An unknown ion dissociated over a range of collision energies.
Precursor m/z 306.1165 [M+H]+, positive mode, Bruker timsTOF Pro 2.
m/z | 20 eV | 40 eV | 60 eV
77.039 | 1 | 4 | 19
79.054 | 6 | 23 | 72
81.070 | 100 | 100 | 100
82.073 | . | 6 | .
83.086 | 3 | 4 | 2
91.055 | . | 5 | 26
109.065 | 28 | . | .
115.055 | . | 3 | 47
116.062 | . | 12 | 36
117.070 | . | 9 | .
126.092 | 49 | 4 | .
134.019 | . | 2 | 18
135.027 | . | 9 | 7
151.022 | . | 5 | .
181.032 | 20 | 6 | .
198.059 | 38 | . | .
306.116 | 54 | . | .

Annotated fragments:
198.059 C9H12NO2S+, 181.032 C9H9O2S+, 134.019 C8H6S+, 126.092 C7H12NO+, 116.062 C9H8+, 115.055 C9H7+, 109.065 C7H9O+, 91.055 C7H7+
Molecular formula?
C16H19NO3S
Top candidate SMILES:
O=C(NC1CCS(=O)(=O)c2ccccc21)C1CC=CCC1
